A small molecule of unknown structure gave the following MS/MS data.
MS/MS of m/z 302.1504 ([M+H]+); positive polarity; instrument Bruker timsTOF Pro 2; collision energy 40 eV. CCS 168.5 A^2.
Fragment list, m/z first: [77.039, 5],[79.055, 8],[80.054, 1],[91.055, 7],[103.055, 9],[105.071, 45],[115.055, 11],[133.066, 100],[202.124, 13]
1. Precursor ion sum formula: C16H20N3O3+
2. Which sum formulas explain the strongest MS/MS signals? 202.124 C13H16NO+, 133.066 C9H9O+, 105.071 C8H9+
3. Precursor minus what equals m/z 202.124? C3H4N2O2
4. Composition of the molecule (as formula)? C16H19N3O3
5. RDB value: 9
6. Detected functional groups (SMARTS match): amide, benzene ring, pyrazole
7. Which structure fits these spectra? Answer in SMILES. C(C)c1ccccc1C(=O)NC1COCC1Oc1cn[nH]c1
8. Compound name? 2-ethyl-N-[(3S,4S)-4-(1H-pyrazol-4-yloxy)oxolan-3-yl]benzamide
